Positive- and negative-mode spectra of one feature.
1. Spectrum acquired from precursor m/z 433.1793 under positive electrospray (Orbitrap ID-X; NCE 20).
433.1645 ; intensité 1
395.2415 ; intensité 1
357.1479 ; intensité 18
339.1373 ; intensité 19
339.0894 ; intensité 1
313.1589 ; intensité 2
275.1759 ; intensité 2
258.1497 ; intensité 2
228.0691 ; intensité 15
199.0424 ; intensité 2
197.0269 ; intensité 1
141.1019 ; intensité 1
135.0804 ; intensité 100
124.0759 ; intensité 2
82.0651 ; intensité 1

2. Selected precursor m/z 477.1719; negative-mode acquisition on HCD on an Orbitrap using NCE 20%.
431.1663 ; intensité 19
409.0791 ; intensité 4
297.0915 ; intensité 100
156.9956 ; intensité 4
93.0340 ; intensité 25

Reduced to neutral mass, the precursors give 432.1720 from 433.1793 as [M+H]+, 432.1737 from 477.1719 as [M+HCOO]-.
Formula	C22H28N2O5S
Fragments	from the [M+HCOO]- precursor, 431.1663 C22H27N2O5S-; 297.0915 C13H17N2O4S-
Smiles	COc1ccc(CCS(=O)(=O)NCC2CCN(C(=O)Oc3ccccc3)CC2)cc1
